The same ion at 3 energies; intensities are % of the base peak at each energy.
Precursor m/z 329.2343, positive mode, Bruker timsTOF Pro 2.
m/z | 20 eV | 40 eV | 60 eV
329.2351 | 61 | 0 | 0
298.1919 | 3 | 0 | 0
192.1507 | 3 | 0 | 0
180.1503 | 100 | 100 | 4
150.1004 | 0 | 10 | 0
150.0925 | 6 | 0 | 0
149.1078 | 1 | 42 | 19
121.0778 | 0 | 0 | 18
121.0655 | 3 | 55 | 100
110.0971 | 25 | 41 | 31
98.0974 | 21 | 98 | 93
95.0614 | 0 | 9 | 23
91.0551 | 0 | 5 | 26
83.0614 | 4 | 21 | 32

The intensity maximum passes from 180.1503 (C10H18N3+) at low energy to 121.0655 (C8H9O+) at high energy.
- Fragmented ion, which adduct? [M+H]+
- Formula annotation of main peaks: 180.1503 C10H18N3+; 149.1078 C9H13N2+; 121.0778 C7H9N2+; 121.0655 C8H9O+; 110.0971 C7H12N+; 98.0974 C6H12N+; 95.0614 C5H7N2+; 91.0551 C7H7+
- What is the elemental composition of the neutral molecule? C19H28N4O
- Annotated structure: COc1cccc(CNCC2CCCN(C)C2c2cncn2C)c1
